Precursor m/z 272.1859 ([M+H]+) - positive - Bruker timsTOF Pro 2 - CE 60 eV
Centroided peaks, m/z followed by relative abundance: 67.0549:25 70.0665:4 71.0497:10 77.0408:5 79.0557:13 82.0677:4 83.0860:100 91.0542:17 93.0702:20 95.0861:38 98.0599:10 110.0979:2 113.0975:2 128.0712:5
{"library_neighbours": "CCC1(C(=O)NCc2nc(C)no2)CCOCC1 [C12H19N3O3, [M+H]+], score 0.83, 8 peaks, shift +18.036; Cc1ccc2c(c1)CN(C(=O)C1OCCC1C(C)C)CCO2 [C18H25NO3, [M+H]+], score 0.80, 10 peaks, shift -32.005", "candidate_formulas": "C14H25NO4 (+1.0 ppm), C15H21N5 (-4.0 ppm), C15H26FNS (+6.0 ppm), C7H22FN7O3 (+6.7 ppm), C12H22FN5O (-8.2 ppm); 6 CHNOPSFCl formulas within 10 ppm", "formula": "C14H25NO4", "rdbe": "3", "groups": "amide; methoxy; morpholine", "smiles": "COCC1COCCN1C(=O)C1OCCC1C(C)C"}
